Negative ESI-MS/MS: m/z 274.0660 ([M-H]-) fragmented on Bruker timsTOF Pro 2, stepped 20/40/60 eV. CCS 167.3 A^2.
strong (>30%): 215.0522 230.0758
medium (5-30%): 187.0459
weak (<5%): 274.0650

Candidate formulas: C13H10F5N (-0.2 ppm), C9H16ClF2NO4 (-1.1 ppm), C13H13N3O2S (+1.6 ppm); 34 CHNOPSFCl formulas within 10 ppm
Deduce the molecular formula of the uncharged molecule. C13H13N3O2S
What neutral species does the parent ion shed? CO2 (carbon dioxide) to 230.0758
SMILES: O=C(O)CSc1nc(-c2ccc3c(c2)CCC3)n[nH]1
